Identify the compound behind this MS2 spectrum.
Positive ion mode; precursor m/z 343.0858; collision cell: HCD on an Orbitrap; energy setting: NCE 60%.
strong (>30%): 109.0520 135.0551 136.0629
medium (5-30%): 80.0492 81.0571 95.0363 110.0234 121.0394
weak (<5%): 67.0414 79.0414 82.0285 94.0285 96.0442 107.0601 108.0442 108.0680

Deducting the [M+H]+ adduct from the precursor gives 343.0858 - 1.0073 = 342.0785 Da.
The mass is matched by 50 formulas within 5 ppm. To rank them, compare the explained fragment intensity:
C16H14N4O3S -0.4 ppm, 100%
C10H13F3N4O6 -0.6 ppm, 100%
C15H16ClFN2O4 +0.8 ppm, 100%
C14H16FN2O5P +1.3 ppm, 100%
C13H12F2N4O5 +2.8 ppm, 100%
Tie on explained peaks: C16H14N4O3S vs C10H13F3N4O6. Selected C16H14N4O3S at -0.4 ppm, RDBE 12.
Interpretation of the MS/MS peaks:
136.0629 C7H8N2O+, loss of C9H7N2O2S
135.0551 C7H7N2O+, loss of C9H8N2O2S
121.0394 C6H5N2O+, loss of C10H10N2O2S
81.0571 C5H7N+, loss of C11H8N3O3S
80.0492 C5H6N+, loss of C11H9N3O3S
Assign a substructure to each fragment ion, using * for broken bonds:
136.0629 *N1CCOc2ccncc21
135.0551 *N1CCOc2ccncc21
80.0492 *c1ccncc1*
This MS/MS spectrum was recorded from O=S(=O)(c1cnn(-c2ccccc2)c1)N1CCOc2ccncc21, which has the formula C16H14N4O3S.
